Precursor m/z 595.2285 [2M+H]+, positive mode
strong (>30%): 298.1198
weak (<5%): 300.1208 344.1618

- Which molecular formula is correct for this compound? C16H15N3O3
- MS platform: Bruker timsTOF Pro 2
- Energy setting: 20 eV
- CCS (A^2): 228.1
